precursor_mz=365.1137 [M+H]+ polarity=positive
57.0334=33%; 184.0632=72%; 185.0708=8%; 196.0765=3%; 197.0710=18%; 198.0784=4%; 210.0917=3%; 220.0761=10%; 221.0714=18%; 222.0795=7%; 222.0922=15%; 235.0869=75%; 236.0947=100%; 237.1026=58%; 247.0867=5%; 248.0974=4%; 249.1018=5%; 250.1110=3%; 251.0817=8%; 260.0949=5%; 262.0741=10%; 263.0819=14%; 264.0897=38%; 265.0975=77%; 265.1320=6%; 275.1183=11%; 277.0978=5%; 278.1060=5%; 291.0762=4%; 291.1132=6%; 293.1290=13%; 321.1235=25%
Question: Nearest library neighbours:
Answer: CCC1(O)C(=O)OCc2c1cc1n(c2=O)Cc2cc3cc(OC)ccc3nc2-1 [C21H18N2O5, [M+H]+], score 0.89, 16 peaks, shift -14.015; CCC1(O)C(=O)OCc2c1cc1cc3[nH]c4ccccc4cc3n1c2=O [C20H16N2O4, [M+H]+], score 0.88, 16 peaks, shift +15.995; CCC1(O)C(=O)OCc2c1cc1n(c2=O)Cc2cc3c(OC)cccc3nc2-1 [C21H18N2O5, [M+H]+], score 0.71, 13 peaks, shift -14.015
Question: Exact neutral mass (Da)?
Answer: 364.1059
Question: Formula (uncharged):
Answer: C20H16N2O5
Question: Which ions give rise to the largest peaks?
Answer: 265.0975 C16H13N2O2+; 264.0897 C16H12N2O2+; 237.1026 C15H13N2O+; 236.0947 C15H12N2O+; 235.0869 C15H11N2O+
Question: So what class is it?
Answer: Camptothecins
Question: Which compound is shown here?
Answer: 10-Hydroxycamptothecin
Question: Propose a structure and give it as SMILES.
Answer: CCC1(O)C(=O)OCc2c1cc1n(c2=O)Cc2cc3c(O)cccc3nc2-1
Question: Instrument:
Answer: Orbitrap ID-X
Question: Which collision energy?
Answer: NCE 60%
